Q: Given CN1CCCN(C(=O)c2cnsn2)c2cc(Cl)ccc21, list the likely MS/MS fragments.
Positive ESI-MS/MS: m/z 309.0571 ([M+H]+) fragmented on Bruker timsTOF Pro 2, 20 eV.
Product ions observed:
# >30%
309.0579 [C13H14ClN4OS+] 195.0691 [C10H12ClN2+]
# 5-30%
196.0764 223.0643 291.0472 [C13H12ClN4S+] 167.0377 [C8H8ClN2+] 265.0311 [C11H10ClN4S+] 194.0605
# <5%
267.0369 279.0469 [C12H12ClN4S+] 210.0563
Collision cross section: 163.9
